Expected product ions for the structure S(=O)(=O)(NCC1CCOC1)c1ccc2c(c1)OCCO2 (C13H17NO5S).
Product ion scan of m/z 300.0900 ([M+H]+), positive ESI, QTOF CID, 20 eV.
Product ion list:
{"m_z": [84.081, 85.065, 100.076, 135.045, 151.039, 163.050, 183.011, 199.006, 201.003, 300.091],
 "intensity": [7.0, 2.2, 2.7, 24.0, 6.7, 2.1, 4.8, 100.0, 6.2, 18.4],
 "ann": ["C5H10N+", "C5H9O+", "C5H10NO+", "C8H7O2+", "", "", "C8H7O3S+", "C8H7O4S+", "", "C13H18NO5S+"]}
